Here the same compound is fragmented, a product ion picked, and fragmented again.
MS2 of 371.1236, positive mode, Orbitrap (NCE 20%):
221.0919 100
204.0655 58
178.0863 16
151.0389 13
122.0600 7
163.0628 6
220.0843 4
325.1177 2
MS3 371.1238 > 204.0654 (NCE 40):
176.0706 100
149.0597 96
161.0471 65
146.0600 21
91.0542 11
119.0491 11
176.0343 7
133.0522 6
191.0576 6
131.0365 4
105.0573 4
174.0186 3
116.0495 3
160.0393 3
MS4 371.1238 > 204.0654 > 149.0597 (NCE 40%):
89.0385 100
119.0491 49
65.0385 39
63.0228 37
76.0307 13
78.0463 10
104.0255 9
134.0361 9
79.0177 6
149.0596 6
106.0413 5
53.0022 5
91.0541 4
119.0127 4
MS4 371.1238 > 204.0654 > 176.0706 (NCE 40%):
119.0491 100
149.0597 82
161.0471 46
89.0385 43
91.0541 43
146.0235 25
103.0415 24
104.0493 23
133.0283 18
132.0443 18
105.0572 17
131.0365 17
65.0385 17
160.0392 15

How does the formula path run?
C19H19N2O6+ -(C8H9NO3)-> C11H10NO3+ -(C2HNO)-> C9H9O2+
C19H19N2O6+ -(C8H9NO3)-> C11H10NO3+ -(CO)-> C10H10NO2+
Adduct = [M+H]+
Formula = C19H18N2O6
Class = Organic acids and derivatives > Carboxylic acids and derivatives
Smiles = COc1ccc(OC)c2[nH]c(C(=O)NC(C(=O)O)c3ccc(O)cc3)cc12
Name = (2R)-(((4,7-dimethoxy-1H-indol-2-yl)carbonyl)amino)(4-hydroxyphenyl)ethanoic acid
